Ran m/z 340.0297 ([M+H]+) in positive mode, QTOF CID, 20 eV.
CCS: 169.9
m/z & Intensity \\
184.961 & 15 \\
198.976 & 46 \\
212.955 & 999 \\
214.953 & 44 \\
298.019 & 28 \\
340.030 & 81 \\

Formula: C13H14BrN3O3
Precursor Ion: C13H15BrN3O3+
Rdbe: 8
Smiles: c1c(Br)cc(OC)cc1C(=O)N(C)Cc1noc(C)n1
